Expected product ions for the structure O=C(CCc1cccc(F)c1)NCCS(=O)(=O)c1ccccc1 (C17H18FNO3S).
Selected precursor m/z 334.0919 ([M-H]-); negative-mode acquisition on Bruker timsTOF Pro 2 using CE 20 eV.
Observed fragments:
m/z: 141.0016 155.0172 242.0986 77.0385
I(rel): 1.00 0.15 0.08 0.02
CCS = 177.4
